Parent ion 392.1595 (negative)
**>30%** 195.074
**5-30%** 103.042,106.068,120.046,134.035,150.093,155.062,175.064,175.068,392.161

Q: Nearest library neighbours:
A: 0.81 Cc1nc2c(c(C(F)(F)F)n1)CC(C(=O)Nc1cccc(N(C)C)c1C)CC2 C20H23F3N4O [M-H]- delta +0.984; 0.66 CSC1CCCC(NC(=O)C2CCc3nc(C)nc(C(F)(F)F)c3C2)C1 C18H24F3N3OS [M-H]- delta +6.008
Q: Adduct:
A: [M-H]-
Q: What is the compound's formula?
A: C20H22F3N3O2
Q: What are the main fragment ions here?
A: 195.074 C10H9F2N2-, 175.068 C10H8FN2-, 175.064 C10H9NO2-, 150.093 C9H12NO-, 103.042 C7H5N-
Q: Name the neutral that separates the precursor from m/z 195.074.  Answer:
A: C10H12FNO2
Q: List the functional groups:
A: amide, benzene ring, pyrimidine, trifluoromethyl
Q: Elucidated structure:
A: CCOCc1cccc(NC(=O)C2CCc3nc(C)nc(C(F)(F)F)c3C2)c1
Q: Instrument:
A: Bruker timsTOF Pro 2
Q: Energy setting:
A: 40 eV
Q: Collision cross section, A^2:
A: 211.1
